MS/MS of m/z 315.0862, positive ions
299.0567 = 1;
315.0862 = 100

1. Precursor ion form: [M+H]+
2. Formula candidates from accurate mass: C17H14O6 (-0.4 ppm), C8H16FN4O6P (-0.7 ppm), C11H15FN6S2 (+1.8 ppm), C10H14N6O4S (-2.5 ppm), C9H12FN8O2P (-5.0 ppm); 36 CHNOPSFCl formulas within 5 ppm
3. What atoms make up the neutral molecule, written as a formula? C17H14O6
4. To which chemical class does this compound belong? Phenylpropanoids and polyketides / Flavonoids
5. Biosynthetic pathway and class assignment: Shikimates and Phenylpropanoids > Flavonoids > Flavones
6. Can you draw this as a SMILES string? COc1cc(O)c2c(=O)cc(-c3ccc(O)c(OC)c3)oc2c1
7. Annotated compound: Velutin
8. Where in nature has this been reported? Lethedon tannensis, Artemisia gmelinii, Vernonanthura nudiflora, Chromolaena meridensis and 10 more
9. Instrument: Orbitrap ID-X
10. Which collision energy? NCE 20
